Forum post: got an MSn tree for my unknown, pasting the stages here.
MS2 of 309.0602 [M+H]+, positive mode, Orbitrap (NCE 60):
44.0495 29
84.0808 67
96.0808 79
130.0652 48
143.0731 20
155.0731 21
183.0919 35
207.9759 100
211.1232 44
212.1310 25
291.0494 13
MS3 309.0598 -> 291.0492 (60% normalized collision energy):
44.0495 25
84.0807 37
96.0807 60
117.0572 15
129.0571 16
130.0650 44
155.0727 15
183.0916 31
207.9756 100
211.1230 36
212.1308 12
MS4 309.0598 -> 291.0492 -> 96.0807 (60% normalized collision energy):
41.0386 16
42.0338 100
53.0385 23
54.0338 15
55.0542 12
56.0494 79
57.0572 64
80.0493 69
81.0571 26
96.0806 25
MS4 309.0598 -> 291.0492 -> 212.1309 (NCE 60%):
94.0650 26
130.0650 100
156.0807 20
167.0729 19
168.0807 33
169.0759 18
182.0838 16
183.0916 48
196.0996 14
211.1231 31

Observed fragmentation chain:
C14H18BrN2O+ -(H2O)-> C14H16BrN2+ -(C8H6BrN)-> C6H10N+
C14H18BrN2O+ -(H2O)-> C14H16BrN2+ -(Br)-> C14H16N2+
FORMULA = C14H17BrN2O
SMILES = CN1CCCC1C(O)c1c[nH]c2ccc(Br)cc12
NAME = (S)-(5-bromo-1H-indol-3-yl)((R)-1-methylpyrrolidin-2-yl)methanol
